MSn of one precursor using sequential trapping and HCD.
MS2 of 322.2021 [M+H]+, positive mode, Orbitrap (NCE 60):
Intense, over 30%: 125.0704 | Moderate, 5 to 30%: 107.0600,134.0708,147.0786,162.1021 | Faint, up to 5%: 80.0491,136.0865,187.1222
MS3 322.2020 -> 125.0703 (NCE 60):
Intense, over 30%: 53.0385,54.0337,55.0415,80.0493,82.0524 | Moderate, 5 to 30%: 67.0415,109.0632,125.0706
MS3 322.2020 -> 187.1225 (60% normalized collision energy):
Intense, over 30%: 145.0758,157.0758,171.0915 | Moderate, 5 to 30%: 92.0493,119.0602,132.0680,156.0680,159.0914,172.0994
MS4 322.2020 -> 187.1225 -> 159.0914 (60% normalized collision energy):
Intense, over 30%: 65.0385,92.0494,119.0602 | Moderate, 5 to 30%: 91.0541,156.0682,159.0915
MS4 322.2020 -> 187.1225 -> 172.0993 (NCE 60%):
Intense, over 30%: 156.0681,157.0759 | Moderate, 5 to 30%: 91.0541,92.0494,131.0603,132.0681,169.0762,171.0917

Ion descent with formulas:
C19H24N5+ -(C7H9N3)-> C12H15N2+ -(C2H4)-> C10H11N2+
C19H24N5+ -(C7H9N3)-> C12H15N2+ -(CH3)-> C11H12N2+
FORMULA: C19H23N5
SMILES: CCc1cnc(N2CC(n3c(C(C)C)nc4ccccc43)C2)nc1
